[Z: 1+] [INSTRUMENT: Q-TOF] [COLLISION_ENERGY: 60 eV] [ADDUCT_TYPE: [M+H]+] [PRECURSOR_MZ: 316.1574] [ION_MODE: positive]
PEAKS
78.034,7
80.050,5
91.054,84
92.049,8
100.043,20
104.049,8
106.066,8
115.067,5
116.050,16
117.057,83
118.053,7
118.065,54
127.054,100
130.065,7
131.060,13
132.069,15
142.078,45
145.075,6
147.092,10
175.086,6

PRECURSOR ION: C16H19FN5O+
FRAGMENTS: 147.092 C9H11N2+, 142.078 C6H9FN3+, 131.060 C8H7N2+, 118.065 C8H8N+, 116.050 C8H6N+, 106.066 C7H8N+, 104.049 C7H6N+, 92.049 C6H6N+
FORMULA: C16H18FN5O
SMILES: CCc1ncnc(NC2CC(=O)N(C)C2c2cccnc2)c1F
